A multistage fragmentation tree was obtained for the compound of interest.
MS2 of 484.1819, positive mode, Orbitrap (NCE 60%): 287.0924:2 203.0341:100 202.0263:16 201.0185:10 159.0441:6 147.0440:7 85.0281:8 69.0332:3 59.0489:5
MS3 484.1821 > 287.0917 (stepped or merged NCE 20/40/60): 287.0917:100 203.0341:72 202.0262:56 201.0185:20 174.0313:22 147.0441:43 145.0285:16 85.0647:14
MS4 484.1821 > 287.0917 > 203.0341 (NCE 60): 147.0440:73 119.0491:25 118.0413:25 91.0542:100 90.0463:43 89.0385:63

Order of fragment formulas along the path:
C22H30NO11+ -(C6H15NO6)-> C16H15O5+ -(C5H8O)-> C11H7O4+
Identify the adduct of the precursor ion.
[M+NH4]+
Give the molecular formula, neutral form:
C22H26O11
Give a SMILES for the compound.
CC(C)(OC1OC(CO)C(O)C(O)C1O)C(O)COc1c2ccoc2cc2oc(=O)ccc12
What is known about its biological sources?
Prangos pabularia
